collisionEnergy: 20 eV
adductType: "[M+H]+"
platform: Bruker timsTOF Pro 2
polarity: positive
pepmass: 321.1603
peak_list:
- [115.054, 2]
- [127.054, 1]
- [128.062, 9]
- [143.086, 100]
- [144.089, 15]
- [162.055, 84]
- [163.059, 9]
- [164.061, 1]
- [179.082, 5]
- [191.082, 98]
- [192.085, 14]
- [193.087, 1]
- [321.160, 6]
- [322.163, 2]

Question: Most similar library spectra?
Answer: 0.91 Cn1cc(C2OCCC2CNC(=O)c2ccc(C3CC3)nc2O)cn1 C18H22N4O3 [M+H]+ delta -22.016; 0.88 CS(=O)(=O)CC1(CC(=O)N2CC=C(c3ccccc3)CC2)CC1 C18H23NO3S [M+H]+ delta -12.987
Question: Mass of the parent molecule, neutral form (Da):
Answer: 320.1525
Question: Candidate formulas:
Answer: C12H22ClFN6O (+0.8 ppm), C20H20N2O2 (+1.7 ppm), C17H21FN2O3 (-1.9 ppm), C10H18F2N8O2 (+3.0 ppm), C16H26ClFO3 (-7.6 ppm); 34 CHNOPSFCl formulas within 10 ppm
Question: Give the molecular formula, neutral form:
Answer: C20H20N2O2
Question: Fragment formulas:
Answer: 191.082 C10H11N2O2+, 179.082 C9H11N2O2+, 162.055 C9H8NO2+, 143.086 C11H11+, 128.062 C10H8+
Question: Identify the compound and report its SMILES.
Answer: O=C(c1cc2c([nH]c1=O)CCC2)N1CC=C(c2ccccc2)CC1
